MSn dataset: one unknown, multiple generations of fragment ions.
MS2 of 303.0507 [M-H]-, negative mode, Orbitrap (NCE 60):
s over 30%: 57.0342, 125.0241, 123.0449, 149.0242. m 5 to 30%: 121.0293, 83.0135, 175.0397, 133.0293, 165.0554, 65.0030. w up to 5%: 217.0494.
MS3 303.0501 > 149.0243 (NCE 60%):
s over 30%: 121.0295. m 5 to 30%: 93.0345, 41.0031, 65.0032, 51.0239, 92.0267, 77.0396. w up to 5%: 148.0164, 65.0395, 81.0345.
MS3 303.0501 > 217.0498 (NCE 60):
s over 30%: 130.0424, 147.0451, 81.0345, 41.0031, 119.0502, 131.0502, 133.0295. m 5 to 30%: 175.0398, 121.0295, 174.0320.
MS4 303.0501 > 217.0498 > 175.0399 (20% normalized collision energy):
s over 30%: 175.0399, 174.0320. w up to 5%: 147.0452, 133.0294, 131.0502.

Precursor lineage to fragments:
C15H11O7- -(C7H6O4)-> C8H5O3-
C15H11O7- -(C3H2O3)-> C12H9O4- -(C2H2O)-> C10H7O3-
formula: C15H12O7
np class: Shikimates and Phenylpropanoids > Flavonoids > Dihydroflavonols
smiles: O=C1c2c(O)cc(O)cc2OC(c2c(O)cccc2O)C1O
